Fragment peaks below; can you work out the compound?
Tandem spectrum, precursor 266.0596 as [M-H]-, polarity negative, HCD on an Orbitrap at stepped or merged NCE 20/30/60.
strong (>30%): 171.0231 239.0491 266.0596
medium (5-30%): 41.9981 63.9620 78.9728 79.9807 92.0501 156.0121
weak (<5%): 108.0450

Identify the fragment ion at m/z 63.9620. O2S-
Composition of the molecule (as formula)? C11H13N3O3S
Which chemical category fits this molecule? Benzene and substituted derivatives / Benzenesulfonamides
Inferred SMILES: Cc1noc(NS(=O)(=O)c2ccc(N)cc2)c1C
Best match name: sulfisoxazole
